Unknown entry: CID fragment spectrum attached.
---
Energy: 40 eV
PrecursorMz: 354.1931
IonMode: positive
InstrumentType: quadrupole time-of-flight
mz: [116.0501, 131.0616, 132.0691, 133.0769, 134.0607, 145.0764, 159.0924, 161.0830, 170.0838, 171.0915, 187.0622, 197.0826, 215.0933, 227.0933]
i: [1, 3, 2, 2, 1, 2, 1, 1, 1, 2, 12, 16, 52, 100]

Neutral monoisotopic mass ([M+H]+): 354.1931 - 1.0073 = 353.1858 Da
10 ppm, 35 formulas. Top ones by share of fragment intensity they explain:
C19H23N5O2 +1.8 ppm, 100%
C17H28N3O3P -2.8 ppm, 100%
C11H27N7O4S +3.7 ppm, 93%
C18H27NO6 +5.6 ppm, 95%
Result: C19H23N5O2 (+1.8 ppm, RDBE 11). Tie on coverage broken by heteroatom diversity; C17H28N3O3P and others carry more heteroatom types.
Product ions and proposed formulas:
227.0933 C12H11N4O+, loss of C7H13NO
215.0933 C11H11N4O+, loss of C8H13NO
197.0826 C11H9N4+, loss of C8H15NO2
187.0622 C9H7N4O+, loss of C10H17NO
Fragment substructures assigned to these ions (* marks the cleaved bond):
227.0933 *CC(C*)C(=O)Nc1cc(-c2ccncc2)n[nH]1
187.0622 *C(=O)Nc1cc(-c2ccncc2)n[nH]1
In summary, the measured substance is c1cnccc1-c1cc(NC(=O)C2CN(C(=O)C3CCCCC3)C2)[nH]n1, of composition C19H23N5O2.
